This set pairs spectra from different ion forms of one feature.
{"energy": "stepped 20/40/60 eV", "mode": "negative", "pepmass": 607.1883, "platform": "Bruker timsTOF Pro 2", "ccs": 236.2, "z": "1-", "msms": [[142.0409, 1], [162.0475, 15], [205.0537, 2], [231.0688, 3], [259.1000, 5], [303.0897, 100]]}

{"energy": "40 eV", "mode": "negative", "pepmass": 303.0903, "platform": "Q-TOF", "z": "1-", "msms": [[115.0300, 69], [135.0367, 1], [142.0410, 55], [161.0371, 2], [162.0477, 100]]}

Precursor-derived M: 304.0978 from 607.1883 as [2M-H]-; 304.0976 from 303.0903 as [M-H]-.
FORMULA: C14H13FN4O3
FRAGMENTS: from the [M-H]- precursor, 162.0477 C8H5FN3-; 142.0410 C8H4N3-
SMILES: O=C(NC1CC(C(=O)O)C1)c1ccc(-n2cncn2)c(F)c1
